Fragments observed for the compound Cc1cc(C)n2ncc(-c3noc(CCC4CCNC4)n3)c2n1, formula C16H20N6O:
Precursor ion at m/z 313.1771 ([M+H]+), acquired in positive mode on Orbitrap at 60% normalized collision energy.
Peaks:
strong (>30%): 82.0649 [C5H8N+]
medium (5-30%): 126.0911 134.0711 [C7H8N3+] 161.0821
weak (<5%): 67.0415 [C4H5N+] 80.0493 125.0708 [C6H9N2O+] 188.0930 [C9H10N5+]
